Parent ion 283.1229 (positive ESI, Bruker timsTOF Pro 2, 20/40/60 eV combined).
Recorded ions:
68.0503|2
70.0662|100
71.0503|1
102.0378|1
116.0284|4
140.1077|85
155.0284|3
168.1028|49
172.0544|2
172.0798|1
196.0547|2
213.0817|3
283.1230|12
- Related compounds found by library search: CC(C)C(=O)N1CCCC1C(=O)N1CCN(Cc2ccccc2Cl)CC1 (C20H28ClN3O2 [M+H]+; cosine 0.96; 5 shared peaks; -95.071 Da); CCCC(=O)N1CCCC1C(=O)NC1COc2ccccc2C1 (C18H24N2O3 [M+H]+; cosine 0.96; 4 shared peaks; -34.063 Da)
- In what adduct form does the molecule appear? [M+H]+
- Candidate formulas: C12H18N4O2S (+2.0 ppm), C9H16F6N2O (-3.8 ppm), C8H18N4O7 (-6.8 ppm); 25 CHNOPSFCl formulas within 10 ppm
- Predicted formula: C12H18N4O2S
- Determine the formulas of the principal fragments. 213.0817 C8H13N4OS+, 168.1028 C9H14NO2+, 140.1077 C8H14NO+, 116.0284 C3H6N3S+, 70.0662 C4H8N+
- Proposed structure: CCCC(=O)N1CCCC1C(=O)Nc1nc(C)ns1
- Give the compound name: 1-butanoyl-N-(3-methyl-1,2,4-thiadiazol-5-yl)pyrrolidine-2-carboxamide
